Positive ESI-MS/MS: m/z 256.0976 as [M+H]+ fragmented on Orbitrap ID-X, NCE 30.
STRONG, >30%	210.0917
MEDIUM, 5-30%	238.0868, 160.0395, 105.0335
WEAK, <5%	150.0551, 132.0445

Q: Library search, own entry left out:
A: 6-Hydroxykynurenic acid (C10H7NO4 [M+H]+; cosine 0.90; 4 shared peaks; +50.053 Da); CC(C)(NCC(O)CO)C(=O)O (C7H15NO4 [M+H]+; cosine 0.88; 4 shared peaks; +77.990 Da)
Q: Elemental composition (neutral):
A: C15H13NO3
Q: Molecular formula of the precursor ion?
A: C15H14NO3+
Q: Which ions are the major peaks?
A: 238.0868 C15H12NO2+, 210.0917 C14H12NO+, 160.0395 C9H6NO2+, 105.0335 C7H5O+
Q: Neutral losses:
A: H2O (water) to 238.0868, CH2O2 (formic acid (or H2O + CO)) to 210.0917
Q: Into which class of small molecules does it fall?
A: Benzenoids > Benzene and substituted derivatives > Benzophenones
Q: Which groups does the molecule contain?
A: carboxylic acid, ketone, aniline nitrogen, benzene ring
Q: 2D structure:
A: Nc1c(CC(=O)O)cccc1C(=O)c1ccccc1
Q: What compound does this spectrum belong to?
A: Amfenac
